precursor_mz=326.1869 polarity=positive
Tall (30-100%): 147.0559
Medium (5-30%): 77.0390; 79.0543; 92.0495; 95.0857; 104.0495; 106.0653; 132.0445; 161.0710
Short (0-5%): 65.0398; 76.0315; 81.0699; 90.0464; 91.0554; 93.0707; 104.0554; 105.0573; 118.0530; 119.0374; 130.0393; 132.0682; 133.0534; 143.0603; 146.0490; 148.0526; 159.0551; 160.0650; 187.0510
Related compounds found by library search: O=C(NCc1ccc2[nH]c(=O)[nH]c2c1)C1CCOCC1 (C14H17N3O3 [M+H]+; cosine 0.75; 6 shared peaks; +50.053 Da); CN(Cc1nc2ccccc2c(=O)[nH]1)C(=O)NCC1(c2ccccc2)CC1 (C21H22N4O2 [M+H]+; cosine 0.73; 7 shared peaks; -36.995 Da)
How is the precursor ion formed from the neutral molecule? [M+H]+
Formula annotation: C19H23N3O2
Interpreted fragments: 161.0710 C9H9N2O+, 147.0559 C8H7N2O+, 92.0495 C6H6N+, 79.0543 C6H7+, 77.0390 C6H5+
Substructure-indicative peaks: 77.0390 = phenyl
Structural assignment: O=C(Cn1ncc(=O)c2ccccc21)NCCC1CC2CCC1C2
Which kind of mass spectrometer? Bruker timsTOF Pro 2
Which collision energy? 60 eV
CCS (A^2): 185.9
